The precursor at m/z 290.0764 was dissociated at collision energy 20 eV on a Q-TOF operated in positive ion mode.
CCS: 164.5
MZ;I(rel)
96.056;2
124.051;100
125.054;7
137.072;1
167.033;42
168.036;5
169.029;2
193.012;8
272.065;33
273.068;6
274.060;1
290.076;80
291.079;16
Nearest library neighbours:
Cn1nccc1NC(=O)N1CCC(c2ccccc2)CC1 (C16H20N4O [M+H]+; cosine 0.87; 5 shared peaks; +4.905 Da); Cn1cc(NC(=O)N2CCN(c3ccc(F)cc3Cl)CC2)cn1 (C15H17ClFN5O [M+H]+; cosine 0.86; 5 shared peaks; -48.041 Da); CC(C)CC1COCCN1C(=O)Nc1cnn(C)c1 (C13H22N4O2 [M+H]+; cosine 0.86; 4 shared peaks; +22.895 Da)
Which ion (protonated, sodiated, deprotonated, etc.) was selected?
[M+H]+
Elemental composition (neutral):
C14H12FN3OS
Formula, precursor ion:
C14H13FN3OS+
Main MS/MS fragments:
272.065 C14H11FN3S+; 167.033 C9H8FS+; 124.051 C5H6N3O+
SMILES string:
Cc1c(C(=O)Nc2ccn(C)n2)sc2cccc(F)c12
